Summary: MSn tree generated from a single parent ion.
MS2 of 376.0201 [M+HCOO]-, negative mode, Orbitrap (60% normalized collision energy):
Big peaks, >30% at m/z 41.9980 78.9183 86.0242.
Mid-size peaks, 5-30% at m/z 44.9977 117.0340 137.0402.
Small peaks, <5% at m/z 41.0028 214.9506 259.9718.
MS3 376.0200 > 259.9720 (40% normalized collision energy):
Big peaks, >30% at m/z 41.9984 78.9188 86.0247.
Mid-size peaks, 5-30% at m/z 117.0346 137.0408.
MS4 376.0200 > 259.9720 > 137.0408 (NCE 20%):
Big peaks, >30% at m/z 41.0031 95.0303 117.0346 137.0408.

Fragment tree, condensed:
C14H16BrFNO5- -(C2H9FO4)-> C12H7BrNO-
{"formula": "C13H15BrFNO3", "smiles": "CC(O)(C(=O)NC1CC(O)C1)c1ccc(F)c(Br)c1"}
